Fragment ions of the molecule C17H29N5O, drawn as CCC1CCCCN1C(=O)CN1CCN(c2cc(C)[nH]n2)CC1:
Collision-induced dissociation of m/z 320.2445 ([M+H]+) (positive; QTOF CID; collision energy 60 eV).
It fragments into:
70.0657 151 C4H8N+
82.0653 151 C5H8N+
98.0716 134 C4H8N3+
108.0559 346 C5H6N3+
124.0873 282 C6H10N3+
136.0871 317 C7H10N3+
149.0825 749 C7H9N4+
164.1063 999 C10H14NO+
CCS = 185.3
